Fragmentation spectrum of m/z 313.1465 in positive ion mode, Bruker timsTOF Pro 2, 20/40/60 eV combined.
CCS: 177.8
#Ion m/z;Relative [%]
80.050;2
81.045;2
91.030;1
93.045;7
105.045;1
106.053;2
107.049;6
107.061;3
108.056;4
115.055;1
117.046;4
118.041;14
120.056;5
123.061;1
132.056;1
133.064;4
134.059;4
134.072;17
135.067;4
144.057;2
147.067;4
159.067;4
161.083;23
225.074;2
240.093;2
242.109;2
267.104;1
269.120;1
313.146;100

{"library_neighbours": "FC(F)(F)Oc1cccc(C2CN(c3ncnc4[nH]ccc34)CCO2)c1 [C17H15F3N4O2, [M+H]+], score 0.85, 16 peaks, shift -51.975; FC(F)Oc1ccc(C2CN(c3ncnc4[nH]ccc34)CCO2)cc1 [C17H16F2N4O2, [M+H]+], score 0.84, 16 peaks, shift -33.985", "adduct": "[M+H]+", "candidate_formulas": "C17H17FN4O (+1.9 ppm), C17H25FS2 (+3.4 ppm), C17H20N4S (-5.3 ppm), C16H21FO5 (+6.2 ppm), C13H23ClF2N2O2 (-7.7 ppm); 36 CHNOPSFCl formulas within 10 ppm", "formula": "C17H17FN4O", "smiles": "Cc1cc(C2CN(c3ncnc4[nH]ccc34)CCO2)ccc1F"}
